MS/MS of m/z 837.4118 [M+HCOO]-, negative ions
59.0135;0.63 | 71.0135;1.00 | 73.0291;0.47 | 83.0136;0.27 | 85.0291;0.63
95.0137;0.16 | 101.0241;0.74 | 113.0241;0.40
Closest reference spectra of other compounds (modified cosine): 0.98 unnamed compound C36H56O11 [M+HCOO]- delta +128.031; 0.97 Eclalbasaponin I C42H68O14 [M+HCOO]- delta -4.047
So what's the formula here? C38H64O17
Functional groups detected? alcohol; glycoside
Write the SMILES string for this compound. CC1OC(OC2C(CO)OC(OC3CCC4(C)C5CCC(C)(C(CO)OC6OC(CO)C(O)C(O)C6O)CC5=CCC4C3(C)C)C(O)C2O)C(O)C(O)C1O
Instrument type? Orbitrap ID-X
Collision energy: merged NCE 15/20/60
